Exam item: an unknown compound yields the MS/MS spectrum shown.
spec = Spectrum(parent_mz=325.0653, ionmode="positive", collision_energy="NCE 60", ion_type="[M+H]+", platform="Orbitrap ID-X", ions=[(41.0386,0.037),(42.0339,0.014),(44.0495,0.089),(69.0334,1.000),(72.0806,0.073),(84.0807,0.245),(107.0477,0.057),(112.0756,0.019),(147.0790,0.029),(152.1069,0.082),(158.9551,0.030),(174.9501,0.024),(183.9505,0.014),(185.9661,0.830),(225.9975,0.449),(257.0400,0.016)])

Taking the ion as [M+H]+, the neutral mass is 325.0653 - 1.0073 = 324.0580 Da.
Elemental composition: C13H17BrN4O, -1.7 ppm, RDBE 7.
The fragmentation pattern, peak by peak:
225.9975 C8H9BrN3+, loss of C5H9NO
185.9661 C5H5BrN3+, loss of C8H13NO
152.1069 C9H14NO+, loss of C4H4BrN3
107.0477 C5H5N3+, loss of C8H13BrNO
84.0807 C5H10N+, loss of C8H8BrN3O
72.0806 C4H10N+, loss of C9H8BrN3O
69.0334 C4H5O+, loss of C9H13BrN4
44.0495 C2H6N+, loss of C11H12BrN3O
41.0386 C3H5+, loss of C10H13BrN4O
What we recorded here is N-{[1-(5-bromopyrimidin-2-yl)azetidin-3-yl]methyl}-N-methylcyclopropanecarboxamide, with formula C13H17BrN4O and SMILES CN(CC1CN(c2ncc(Br)cn2)C1)C(=O)C1CC1.
